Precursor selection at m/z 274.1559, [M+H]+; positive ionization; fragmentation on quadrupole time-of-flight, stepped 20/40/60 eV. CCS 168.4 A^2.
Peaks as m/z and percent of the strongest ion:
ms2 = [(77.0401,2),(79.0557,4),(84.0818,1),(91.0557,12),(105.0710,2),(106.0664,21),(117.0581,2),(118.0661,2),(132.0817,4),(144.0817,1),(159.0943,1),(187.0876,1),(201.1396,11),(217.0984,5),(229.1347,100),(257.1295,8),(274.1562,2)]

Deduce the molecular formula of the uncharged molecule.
C15H19N3O2
Structure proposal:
C1CN(C(=O)C(N)c2ccccc2)CC(=O)N1C1CC1
